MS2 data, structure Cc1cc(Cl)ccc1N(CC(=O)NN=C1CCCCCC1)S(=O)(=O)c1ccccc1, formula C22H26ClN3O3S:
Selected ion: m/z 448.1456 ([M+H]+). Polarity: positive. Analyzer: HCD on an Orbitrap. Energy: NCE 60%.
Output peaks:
57.0570:2 95.0851:3 96.0804:2 112.1116:66 117.0568:33 141.0336:2 152.0256:100 153.1017:5 154.0413:28 155.0491:6 181.0158:3 197.0471:6
